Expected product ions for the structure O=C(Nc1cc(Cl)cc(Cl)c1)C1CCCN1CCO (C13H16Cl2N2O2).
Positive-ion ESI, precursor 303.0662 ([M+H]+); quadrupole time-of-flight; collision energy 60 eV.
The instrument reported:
**over 30%** 114.092 [C6H12NO+] / 70.065 [C4H8N+]
**5 to 30%** 96.081 [C6H10N+]
**up to 5%** 68.049 [C4H6N+]
